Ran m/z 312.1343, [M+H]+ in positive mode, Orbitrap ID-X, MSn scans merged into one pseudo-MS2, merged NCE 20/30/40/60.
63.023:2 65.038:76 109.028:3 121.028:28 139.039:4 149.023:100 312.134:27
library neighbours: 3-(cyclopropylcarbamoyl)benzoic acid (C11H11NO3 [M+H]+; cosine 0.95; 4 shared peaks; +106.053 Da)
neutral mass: 311.1270
formula: C17H17N3O3
precursor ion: C17H18N3O3+
fragments: 149.023 C8H5O3+, 121.028 C7H5O2+, 65.038 C5H5+
rdbe: 11
smiles: O=C(c1ccc2c(c1)OCO2)N1CCC(Nc2cccnc2)C1
